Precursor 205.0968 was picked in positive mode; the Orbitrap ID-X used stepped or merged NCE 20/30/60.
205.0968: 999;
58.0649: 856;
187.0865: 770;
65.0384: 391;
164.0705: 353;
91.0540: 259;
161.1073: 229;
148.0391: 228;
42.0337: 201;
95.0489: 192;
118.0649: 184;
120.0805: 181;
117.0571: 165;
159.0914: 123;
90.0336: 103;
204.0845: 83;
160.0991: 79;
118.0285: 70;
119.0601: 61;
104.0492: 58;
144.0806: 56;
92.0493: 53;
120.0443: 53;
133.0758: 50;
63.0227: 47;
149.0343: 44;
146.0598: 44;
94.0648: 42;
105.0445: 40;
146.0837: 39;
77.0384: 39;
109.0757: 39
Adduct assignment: [M+H]+. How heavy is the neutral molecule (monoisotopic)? 204.0899. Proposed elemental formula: C11H12N2O2. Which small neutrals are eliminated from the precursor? H2O (water) to 187.0865; C2H3N (acetonitrile) to 164.0705; CO2 (carbon dioxide) to 161.1073. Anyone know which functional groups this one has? carboxylic acid, aniline nitrogen, benzene ring. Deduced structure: CC1=NN(c2ccc(C(=O)O)cc2)CC1.
